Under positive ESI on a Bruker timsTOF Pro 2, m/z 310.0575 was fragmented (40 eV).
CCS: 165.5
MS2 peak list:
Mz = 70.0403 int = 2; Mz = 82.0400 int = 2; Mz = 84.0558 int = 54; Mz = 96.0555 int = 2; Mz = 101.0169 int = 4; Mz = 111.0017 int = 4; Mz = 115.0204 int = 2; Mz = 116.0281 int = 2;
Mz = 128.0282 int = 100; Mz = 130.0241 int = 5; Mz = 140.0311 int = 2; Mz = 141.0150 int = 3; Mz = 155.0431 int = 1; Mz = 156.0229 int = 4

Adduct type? [M+H]+. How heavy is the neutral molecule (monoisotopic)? 309.0496. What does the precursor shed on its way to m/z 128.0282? C8H4F2N2O. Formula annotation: C12H9F2N5OS. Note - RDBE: 10. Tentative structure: Cn1ncnc1SCc1nc(-c2ccc(F)c(F)c2)no1. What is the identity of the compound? 3-(3,4-difluorophenyl)-5-{[(1-methyl-1H-1,2,4-triazol-5-yl)sulfanyl]methyl}-1,2,4-oxadiazole.
